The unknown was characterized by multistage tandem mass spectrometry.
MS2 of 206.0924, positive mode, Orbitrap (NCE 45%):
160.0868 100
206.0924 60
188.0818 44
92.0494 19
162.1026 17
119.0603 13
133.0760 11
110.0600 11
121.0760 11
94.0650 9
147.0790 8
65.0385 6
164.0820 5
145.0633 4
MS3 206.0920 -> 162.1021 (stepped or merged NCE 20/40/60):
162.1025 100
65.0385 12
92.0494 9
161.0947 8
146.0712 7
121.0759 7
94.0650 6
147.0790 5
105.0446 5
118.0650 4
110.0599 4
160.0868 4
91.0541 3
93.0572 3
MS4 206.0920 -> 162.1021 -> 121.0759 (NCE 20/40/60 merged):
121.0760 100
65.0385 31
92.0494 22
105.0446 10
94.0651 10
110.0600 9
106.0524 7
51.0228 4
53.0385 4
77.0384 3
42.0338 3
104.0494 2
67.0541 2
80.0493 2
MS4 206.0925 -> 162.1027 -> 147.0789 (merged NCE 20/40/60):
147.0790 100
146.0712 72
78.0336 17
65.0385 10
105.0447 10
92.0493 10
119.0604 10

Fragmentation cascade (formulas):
C10H12N3O2+ -(CO2)-> C9H12N3+ -(C2H3N)-> C7H9N2+
C10H12N3O2+ -(CO2)-> C9H12N3+ -(CH3)-> C8H9N3+
- What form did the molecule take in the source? [M+H]+
- Empirical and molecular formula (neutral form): C10H11N3O2
- What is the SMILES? Cn1nc(C)c2cc(C(=O)O)c(C)nc21
